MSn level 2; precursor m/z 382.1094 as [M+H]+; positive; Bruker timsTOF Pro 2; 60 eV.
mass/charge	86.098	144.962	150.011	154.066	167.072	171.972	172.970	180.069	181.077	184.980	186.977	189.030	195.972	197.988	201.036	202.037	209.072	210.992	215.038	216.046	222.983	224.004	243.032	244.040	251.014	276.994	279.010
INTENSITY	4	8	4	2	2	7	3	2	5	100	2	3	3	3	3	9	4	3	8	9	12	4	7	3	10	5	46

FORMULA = C18H21Cl2N3O2
SMILES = CCN(CC(C)O)C(=O)c1nn(-c2ccc(Cl)cc2Cl)c2c1CCC2
NAME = 1-(2,4-dichlorophenyl)-N-ethyl-N-[(2R)-2-hydroxypropyl]-1H,4H,5H,6H-cyclopenta[c]pyrazole-3-carboxamide
